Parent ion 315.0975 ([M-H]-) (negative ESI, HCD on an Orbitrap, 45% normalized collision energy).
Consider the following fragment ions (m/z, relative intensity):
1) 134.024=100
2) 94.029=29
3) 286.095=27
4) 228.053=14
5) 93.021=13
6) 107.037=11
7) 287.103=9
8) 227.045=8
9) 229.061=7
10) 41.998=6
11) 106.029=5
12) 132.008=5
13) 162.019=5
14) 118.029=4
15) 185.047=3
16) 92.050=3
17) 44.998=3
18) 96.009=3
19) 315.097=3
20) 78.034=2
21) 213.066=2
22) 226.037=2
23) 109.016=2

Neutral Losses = CO (carbon monoxide) to 287.103; C4H8O2 (C4H8O2) to 227.045
Formula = C16H16N2O5
Groups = amide; methoxy; benzene ring; pyridine
Smiles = COCCOc1cc(C(=O)Nc2ccc3c(c2)OCO3)ccn1
